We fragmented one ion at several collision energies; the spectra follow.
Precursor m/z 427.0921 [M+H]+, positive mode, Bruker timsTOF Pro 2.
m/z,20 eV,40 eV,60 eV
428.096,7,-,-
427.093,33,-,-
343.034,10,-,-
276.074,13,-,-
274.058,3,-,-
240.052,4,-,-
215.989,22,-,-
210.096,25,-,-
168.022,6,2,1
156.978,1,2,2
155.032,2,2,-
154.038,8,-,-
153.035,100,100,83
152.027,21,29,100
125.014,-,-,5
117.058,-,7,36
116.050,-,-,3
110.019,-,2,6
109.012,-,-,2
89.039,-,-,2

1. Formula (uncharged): C19H23ClN2O3S2
2. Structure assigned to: N-(2-{5-[(4-chloro-2,3-dihydro-1H-indol-1-yl)sulfonyl]thiophen-2-yl}ethyl)-2,2-dimethylpropanamide
3. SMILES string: CC(C)(C)C(=O)NCCc1ccc(S(=O)(=O)N2CCc3c(Cl)cccc32)s1
